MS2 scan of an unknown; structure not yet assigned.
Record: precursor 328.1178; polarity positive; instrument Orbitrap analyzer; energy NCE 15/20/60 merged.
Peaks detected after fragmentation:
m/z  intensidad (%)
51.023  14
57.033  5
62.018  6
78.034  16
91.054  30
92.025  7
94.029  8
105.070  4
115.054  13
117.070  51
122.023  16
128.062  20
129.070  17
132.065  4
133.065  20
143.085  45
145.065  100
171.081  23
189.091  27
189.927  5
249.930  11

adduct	[M+H]+
formula	C18H17NO5
name	3BDO
smiles	O=C1OC(COc2ccccc2[N+](=O)[O-])CC1Cc1ccccc1
